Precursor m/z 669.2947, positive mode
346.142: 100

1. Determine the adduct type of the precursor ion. [2M+Na]+
2. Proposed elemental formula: C20H21NO3
3. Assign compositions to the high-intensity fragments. 346.142 C20H21NNaO3+
4. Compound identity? methyl 4-{[cyclopropyl(4-methylphenyl)methyl]carbamoyl}benzoate
5. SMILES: COC(=O)c1ccc(C(=O)NC(c2ccc(C)cc2)C2CC2)cc1
6. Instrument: Bruker timsTOF Pro 2
7. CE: 40 eV
8. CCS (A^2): 260.4
